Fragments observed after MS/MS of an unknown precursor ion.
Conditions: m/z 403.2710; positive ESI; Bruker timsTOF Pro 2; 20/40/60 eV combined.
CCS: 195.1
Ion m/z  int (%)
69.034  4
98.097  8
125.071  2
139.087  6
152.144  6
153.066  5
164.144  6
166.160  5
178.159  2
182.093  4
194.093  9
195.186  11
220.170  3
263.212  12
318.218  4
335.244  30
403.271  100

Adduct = [M+H]+
Precursor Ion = C22H35N4O3+
Fragments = 335.244 C18H31N4O2+, 263.212 C16H27N2O+, 195.186 C12H23N2+, 194.093 C9H12N3O2+, 98.097 C6H12N+
Formula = C22H34N4O3
Rdbe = 8
Groups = amide; tertiary amine; piperidine; pyrimidine
Smiles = Cn1c(CN2CCC(C3CCCCCN3C(=O)C3CC3)CC2)cc(=O)n(C)c1=O
